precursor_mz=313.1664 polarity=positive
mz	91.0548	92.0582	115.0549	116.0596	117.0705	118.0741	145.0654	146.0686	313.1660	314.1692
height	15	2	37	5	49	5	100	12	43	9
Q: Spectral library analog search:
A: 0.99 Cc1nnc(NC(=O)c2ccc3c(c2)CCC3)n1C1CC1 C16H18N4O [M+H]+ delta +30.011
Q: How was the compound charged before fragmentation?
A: [M+H]+
Q: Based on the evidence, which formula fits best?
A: C17H20N4O2
Q: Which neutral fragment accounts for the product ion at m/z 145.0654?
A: C7H12N4O
Q: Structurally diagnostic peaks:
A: 91.0548 = benzyl/tropylium
Q: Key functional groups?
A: amide; benzene ring; morpholine
Q: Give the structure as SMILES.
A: Cn1cnnc1C1CN(C(=O)c2cccc3c2CCC3)CCO1
Q: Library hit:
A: 4-(2,3-dihydro-1H-indene-4-carbonyl)-2-(4-methyl-4H-1,2,4-triazol-3-yl)morpholine
Q: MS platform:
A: Bruker timsTOF Pro 2
Q: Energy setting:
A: 20/40/60 eV combined
Q: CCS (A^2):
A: 171.7
